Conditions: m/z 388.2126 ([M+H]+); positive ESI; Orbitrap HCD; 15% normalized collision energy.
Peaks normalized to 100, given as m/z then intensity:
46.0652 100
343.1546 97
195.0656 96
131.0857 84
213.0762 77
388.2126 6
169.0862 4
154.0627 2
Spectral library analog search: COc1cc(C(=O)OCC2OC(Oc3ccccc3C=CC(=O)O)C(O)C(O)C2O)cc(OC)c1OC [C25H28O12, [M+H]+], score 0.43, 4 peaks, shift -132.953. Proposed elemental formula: C22H29NO5. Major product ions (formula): 343.1546 C20H23O5+, 213.0762 C10H13O5+, 195.0656 C10H11O4+, 131.0857 C10H11+, 46.0652 C2H8N+. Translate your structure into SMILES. CCC(COC(=O)c1cc(OC)c(OC)c(OC)c1)(c1ccccc1)N(C)C. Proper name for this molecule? 2-(dimethylamino)-2-phenylbutyl 3,4,5-trimethoxybenzoate.
